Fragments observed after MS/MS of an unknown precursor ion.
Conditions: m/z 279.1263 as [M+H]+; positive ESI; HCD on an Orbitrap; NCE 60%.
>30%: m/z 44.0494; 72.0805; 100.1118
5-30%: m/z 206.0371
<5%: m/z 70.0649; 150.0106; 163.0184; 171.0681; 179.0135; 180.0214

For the [M+H]+ case the neutral comes to 279.1263 - 1.0073 = 278.1190 Da.
Accurate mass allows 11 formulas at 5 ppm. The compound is C15H19ClN2O (+1.6 ppm, 7 rings plus double bonds).
Assigned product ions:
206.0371 C11H9ClNO+, loss of diethylamine (C4H11N)
180.0214 C9H7ClNO+, loss of C6H13N
100.1118 C6H14N+, loss of C9H6ClNO
72.0805 C4H10N+, loss of C11H10ClNO
44.0494 C2H6N+, loss of C13H14ClNO
Structure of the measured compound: 2-((5-Chloroquinolin-8-yl)oxy)-N,N-diethylethan-1-amine, C15H19ClN2O, CCN(CC)CCOc1ccc(Cl)c2cccnc12.
